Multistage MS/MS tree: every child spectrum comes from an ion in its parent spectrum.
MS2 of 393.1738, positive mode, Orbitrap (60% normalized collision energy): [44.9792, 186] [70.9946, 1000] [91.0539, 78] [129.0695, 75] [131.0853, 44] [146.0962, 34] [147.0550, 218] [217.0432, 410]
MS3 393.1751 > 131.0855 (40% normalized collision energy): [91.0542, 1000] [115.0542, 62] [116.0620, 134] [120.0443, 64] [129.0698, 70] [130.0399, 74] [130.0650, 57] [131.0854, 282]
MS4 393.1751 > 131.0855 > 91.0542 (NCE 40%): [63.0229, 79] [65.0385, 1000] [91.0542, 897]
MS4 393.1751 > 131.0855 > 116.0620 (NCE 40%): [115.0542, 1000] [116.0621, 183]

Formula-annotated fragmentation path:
C22H25N4OS+ -(C12H14N4OS)-> C10H11+ -(C3H4)-> C7H7+
C22H25N4OS+ -(C12H14N4OS)-> C10H11+ -(CH3)-> C9H8+
ADDUCT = [M+H]+
FORMULA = C22H24N4OS
SMILES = NCC1CN(Cc2csc(-c3ccc(C(N)=O)cc3)n2)CC1c1ccccc1
